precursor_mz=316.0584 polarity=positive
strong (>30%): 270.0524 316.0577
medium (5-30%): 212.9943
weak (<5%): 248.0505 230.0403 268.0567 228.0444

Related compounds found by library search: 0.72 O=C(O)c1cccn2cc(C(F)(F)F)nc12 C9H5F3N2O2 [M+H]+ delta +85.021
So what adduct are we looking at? [M+H]+
Formula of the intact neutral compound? C9H12F3N3O4S
Give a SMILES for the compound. CC(C(=O)O)N(C)S(=O)(=O)c1c(C(F)(F)F)cnn1C
Which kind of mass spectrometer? Bruker timsTOF Pro 2
CE: 20 eV
CCS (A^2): 156.3
